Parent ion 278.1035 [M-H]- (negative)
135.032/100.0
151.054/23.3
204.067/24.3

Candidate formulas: C14H17NO5 (+0.4 ppm), C12H14FN5O2 (-8.5 ppm), C12H16F3NO3 (+9.1 ppm); 19 CHNOPSFCl formulas within 10 ppm. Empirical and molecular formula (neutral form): C14H17NO5. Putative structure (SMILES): COc1cccc(CNC(=O)C2CC2C(=O)O)c1OC. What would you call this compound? 2-{[(2,3-dimethoxyphenyl)methyl]carbamoyl}cyclopropane-1-carboxylic acid. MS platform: Bruker timsTOF Pro 2. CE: 40 eV. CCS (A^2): 176.0.
